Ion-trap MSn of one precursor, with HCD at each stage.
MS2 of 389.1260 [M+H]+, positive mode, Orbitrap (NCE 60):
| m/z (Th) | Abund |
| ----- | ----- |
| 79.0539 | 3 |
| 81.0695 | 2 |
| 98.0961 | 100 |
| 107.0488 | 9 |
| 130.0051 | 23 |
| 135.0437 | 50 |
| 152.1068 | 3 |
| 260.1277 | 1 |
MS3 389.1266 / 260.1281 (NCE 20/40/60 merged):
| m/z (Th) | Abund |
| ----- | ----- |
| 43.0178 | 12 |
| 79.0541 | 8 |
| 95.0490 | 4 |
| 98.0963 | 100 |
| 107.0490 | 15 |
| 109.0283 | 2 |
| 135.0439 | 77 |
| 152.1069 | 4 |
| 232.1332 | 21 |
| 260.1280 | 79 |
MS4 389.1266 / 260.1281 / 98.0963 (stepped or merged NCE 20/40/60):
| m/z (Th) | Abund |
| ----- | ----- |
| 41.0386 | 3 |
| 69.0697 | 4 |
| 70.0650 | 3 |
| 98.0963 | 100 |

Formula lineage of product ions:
C20H22ClN2O4+, minus C5H4ClNO gives C15H18NO3+, minus C9H6O3 gives C6H12N+
- So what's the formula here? C20H21ClN2O4
- Assigned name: 3-chloro-4-{[1-(2,3-dihydro-1,4-benzodioxine-2-carbonyl)piperidin-4-yl]methoxy}pyridine
- Proposed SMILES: O=C(C1COc2ccccc2O1)N1CCC(COc2ccncc2Cl)CC1
